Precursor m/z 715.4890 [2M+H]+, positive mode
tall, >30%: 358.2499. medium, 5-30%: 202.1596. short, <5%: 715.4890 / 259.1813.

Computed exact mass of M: 357.2416. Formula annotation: C21H31N3O2. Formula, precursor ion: C42H63N6O4+. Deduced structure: Cc1ccccc1C1CC(N(C(=O)CNC(=O)C(N)C(C)C)C2CC2)C1. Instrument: Bruker timsTOF Pro 2. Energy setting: 20 eV. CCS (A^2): 260.7.
